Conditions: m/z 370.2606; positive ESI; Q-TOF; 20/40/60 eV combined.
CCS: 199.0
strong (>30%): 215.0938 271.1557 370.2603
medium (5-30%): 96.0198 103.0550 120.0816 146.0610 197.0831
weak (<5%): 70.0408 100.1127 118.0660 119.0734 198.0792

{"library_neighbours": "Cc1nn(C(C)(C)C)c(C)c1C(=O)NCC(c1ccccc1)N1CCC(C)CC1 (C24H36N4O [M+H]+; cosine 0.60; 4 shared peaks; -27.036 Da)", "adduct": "[M+H]+", "formula": "C21H31N5O", "fragments": "271.1557 C15H19N4O+; 215.0938 C11H11N4O+; 120.0816 C8H10N+", "smiles": "N(CC(c1ccccc1)N1CCC(C)CC1)C(=O)c1ncn(C(C)(C)C)n1"}
